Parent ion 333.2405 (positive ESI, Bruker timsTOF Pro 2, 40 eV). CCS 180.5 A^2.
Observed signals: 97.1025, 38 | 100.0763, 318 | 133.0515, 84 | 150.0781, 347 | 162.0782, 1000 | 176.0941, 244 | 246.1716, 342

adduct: [M+H]+
formula: C17H28N6O
smiles: CCC(CC)C(CNc1ncnc2c1cnn2C)N1CCOCC1
